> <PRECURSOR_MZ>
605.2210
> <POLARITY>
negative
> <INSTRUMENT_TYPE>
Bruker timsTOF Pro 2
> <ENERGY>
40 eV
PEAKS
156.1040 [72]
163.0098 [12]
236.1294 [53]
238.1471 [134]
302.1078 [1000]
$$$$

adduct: [2M-H]-
formula: C13H21NO5S
fragments: 302.1078 C13H20NO5S-, 236.1294 C13H18NO3-, 156.1040 C8H14NO2-
groups: carboxylic acid, amide, sulfone, piperidine
smiles: O=C(O)CCC1CCCCN1C(=O)C1CCS(=O)(=O)C1
